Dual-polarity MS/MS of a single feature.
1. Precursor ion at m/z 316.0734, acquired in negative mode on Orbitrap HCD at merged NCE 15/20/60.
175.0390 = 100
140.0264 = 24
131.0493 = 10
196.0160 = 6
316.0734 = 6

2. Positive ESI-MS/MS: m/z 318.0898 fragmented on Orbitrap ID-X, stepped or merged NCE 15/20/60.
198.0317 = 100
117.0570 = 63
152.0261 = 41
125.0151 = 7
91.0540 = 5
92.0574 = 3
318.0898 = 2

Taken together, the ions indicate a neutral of 317.0807 from 316.0734 as [M-H]-, 317.0825 from 318.0898 as [M+H]+.
Formula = C17H16ClNO3
Smiles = Cc1c(Cl)cccc1NC(CC(=O)c1ccccc1)C(=O)O
